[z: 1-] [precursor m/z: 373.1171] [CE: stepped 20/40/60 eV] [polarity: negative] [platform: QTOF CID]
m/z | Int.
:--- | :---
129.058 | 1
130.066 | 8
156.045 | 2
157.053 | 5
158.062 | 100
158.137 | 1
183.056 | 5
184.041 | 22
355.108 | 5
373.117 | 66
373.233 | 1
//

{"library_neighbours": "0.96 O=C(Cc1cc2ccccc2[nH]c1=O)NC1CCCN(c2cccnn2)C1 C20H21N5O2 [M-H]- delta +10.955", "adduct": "[M-H]-", "candidate_formulas": "C20H17F3N2O2 (+0.4 ppm), C14H23Cl2F3N4 (-2.2 ppm), C19H25Cl2FO2 (+7.5 ppm), C16H21F2N2O4P (+9.8 ppm); 116 CHNOPSFCl formulas within 10 ppm", "formula": "C20H17F3N2O2", "smiles": "O=C(Cc1cc2ccccc2[nH]c1=O)NC(CC(F)(F)F)c1ccccc1", "name": "2-(2-oxo-1,2-dihydroquinolin-3-yl)-N-(3,3,3-trifluoro-1-phenylpropyl)acetamide"}
